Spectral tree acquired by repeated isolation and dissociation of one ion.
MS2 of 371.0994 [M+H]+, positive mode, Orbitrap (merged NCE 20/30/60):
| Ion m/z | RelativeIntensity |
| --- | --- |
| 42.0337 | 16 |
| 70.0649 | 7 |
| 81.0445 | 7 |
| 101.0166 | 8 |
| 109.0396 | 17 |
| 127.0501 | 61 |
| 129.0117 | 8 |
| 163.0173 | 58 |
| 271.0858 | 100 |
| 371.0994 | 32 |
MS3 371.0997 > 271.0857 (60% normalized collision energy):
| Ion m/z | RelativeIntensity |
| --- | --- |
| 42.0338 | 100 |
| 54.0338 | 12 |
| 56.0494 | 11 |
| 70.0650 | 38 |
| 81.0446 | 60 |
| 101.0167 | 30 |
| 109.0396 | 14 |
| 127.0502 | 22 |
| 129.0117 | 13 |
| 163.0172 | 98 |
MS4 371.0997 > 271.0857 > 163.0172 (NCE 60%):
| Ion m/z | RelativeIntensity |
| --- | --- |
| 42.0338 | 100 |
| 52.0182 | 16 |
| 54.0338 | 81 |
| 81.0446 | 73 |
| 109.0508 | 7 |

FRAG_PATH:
C12H18F3N4O4S+ -(C2H3F3O)-> C10H15N4O3S+
Formula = C12H17F3N4O4S
Smiles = Cn1cnc(S(=O)(=O)N2CCCN(C(=O)OCC(F)(F)F)CC2)c1
